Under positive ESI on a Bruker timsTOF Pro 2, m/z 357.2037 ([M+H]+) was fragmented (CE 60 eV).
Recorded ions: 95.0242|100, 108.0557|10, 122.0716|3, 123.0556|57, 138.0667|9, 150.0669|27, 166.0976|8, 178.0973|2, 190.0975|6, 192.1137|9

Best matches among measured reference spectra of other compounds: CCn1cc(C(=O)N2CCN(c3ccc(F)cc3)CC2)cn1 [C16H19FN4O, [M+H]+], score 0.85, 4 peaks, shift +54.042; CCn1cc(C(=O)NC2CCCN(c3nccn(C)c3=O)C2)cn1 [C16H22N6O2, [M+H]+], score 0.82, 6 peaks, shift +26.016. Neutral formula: C18H24N6O2. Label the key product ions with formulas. 150.0669 C7H8N3O+; 138.0667 C6H8N3O+; 123.0556 C6H7N2O+; 108.0557 C5H6N3+; 95.0242 C4H3N2O+. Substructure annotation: amide, morpholine, pyrrolidine, pyrazole, pyrimidine. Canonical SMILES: CCn1cc(C(=O)N2CCOC(c3ccnc(N4CCCC4)n3)C2)cn1.
